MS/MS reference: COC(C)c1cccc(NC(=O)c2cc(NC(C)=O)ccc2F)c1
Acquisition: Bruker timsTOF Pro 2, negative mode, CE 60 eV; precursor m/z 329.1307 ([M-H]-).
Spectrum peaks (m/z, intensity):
82.030 | 0.80; 90.035 | 0.49 (C6H4N-); 110.041 | 0.47 (C6H5FN-); 132.046 | 1.00 (C8H6NO-); 152.051 | 0.03
CCS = 188.2
